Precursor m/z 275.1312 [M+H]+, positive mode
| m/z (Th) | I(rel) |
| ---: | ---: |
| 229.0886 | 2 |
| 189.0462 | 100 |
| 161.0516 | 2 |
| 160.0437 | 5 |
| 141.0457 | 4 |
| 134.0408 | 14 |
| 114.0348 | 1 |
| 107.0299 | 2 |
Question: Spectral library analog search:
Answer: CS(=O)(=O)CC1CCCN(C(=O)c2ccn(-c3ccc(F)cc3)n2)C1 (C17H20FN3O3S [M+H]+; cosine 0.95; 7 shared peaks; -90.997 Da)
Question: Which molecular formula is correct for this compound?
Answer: C14H15FN4O
Question: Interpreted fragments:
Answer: 189.0462 C10H6FN2O+; 160.0437 C9H5FN2+
Question: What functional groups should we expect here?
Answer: amide; primary amine; benzene ring; pyrrolidine; pyrazole; aryl fluoride
Question: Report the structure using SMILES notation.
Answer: NC1CCN(C(=O)c2ccn(-c3cccc(F)c3)n2)C1
Question: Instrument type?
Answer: Bruker timsTOF Pro 2
Question: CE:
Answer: 40 eV
